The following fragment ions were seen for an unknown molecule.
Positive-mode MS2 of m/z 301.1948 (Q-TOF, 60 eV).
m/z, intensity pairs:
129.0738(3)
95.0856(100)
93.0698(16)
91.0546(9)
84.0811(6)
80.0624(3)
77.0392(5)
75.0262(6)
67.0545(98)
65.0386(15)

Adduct [M+H]+ -> M = 301.1948 - 1.0073 = 300.1875 Da
10 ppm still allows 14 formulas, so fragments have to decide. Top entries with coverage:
C13H22F2N6 +0.4 ppm, 97%
C15H28N2O2S +1.2 ppm, 100%
C15H25FN2O3 +8.7 ppm, 97%
Peak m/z 75.0262 is consistent with C3H7S+, a subformula of C15H28N2O2S but not of C13H22F2N6.
Fragment-based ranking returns C15H28N2O2S; error = +1.2 ppm, RDBE = 3.
Fragments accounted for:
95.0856 C7H11+, loss of C8H18N2O2S
93.0698 C7H9+, loss of C8H20N2O2S
91.0546 C7H7+, loss of C8H22N2O2S
84.0811 C5H10N+, loss of C10H19NO2S
75.0262 C3H7S+, loss of C12H22N2O2
67.0545 C5H7+, loss of C10H22N2O2S
65.0386 C5H5+, loss of C10H24N2O2S
Bond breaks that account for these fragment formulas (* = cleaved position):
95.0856 *CC1CCCCC1*
93.0698 *CC1CCCCC1*
84.0811 *NC1CCC(*)C1
75.0262 *C(*)SCC
Our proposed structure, CCSC1CCC(NC(=O)NC2CCCCC2CO)C1, matches the formula C15H28N2O2S.
